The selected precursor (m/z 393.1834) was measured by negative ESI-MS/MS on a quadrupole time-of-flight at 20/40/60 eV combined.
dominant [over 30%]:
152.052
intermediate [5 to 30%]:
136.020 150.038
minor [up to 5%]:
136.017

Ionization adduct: [M+HCOO]-
What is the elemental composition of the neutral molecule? C19H25FN2O3
Q: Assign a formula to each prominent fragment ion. 152.052 C8H7FNO-, 136.020 C7H3FNO-
Deduced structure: CC(CC(=O)N1CCOc2ccc(F)cc21)NC(=O)C1CCCCC1
Which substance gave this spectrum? N-[4-(6-fluoro-3,4-dihydro-2H-1,4-benzoxazin-4-yl)-4-oxobutan-2-yl]cyclohexanecarboxamide
